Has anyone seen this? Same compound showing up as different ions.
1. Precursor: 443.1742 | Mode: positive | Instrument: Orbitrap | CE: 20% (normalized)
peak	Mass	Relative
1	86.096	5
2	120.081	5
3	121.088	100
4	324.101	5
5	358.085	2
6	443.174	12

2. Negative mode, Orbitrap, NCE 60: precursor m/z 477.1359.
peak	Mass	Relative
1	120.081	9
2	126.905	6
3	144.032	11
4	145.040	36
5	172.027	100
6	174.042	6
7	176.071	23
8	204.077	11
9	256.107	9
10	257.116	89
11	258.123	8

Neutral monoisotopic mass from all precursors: 442.1669 from 443.1742 as [M+H]+; 442.1665 from 477.1359 as [M+Cl]-.
formula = C22H26N4O4S
fragments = from the [M+H]+ precursor, 324.101 C14H18N3O4S+; 121.088 C8H11N+; 120.081 C8H10N+; 86.096 C5H12N+
name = N,2-DIMETHYL-N-(4-METHYLPHENYL)-5-[4-(PIPERIDINE-1-CARBONYL)-1H-PYRAZOL-5-YL]FURAN-3-SULFONAMIDE
smiles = Cc1ccc(N(C)S(=O)(=O)c2cc(-c3[nH]ncc3C(=O)N3CCCCC3)oc2C)cc1
